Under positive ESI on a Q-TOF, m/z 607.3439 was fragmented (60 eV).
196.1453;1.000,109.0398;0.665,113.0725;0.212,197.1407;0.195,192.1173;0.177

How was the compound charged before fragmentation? [2M+H]+. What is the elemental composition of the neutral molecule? C15H21N5O2. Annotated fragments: 196.1453 C10H18N3O+, 113.0725 C5H9N2O+, 109.0398 C5H5N2O+. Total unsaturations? 8. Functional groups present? amide, pyrazole. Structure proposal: CCn1cc(OC2CCCC2NC(=O)c2cn[nH]c2C)cn1.
